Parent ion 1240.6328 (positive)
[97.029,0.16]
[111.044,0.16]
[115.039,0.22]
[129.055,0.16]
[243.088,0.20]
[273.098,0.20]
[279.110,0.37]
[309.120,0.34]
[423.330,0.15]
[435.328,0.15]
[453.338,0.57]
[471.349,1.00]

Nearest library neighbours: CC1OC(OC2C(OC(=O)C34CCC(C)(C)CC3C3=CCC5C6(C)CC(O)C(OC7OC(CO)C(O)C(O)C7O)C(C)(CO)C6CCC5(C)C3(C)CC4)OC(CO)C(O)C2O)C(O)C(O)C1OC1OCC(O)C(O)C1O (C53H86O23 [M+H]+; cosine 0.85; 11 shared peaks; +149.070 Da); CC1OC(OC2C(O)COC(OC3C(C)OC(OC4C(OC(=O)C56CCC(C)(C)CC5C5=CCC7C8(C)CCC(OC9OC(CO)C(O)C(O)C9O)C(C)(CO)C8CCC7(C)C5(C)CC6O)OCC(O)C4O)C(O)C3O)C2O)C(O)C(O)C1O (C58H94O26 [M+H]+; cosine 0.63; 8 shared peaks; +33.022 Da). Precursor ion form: [M+NH4]+. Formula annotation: C58H94O27. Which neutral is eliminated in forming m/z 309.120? C46H77NO18. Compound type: Lipids and lipid-like molecules > Prenol lipids. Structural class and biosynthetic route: Terpenoids; Triterpenoids; Oleanane triterpenoids. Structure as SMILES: CC1OC(OC2C(OC(=O)C34CCC(C)(C)CC3C3=CCC5C6(C)CC(O)C(OC7OC(CO)C(O)C(O)C7O)C(C)(CO)C6CCC5(C)C3(C)CC4)OC(CO)C(O)C2O)C(O)C(OC2OCC(O)(CO)C2O)C1OC1OCC(O)C(O)C1O. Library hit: Polygalasaponin V. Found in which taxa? Polygala japonica. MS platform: Orbitrap ID-X. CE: NCE 20%.
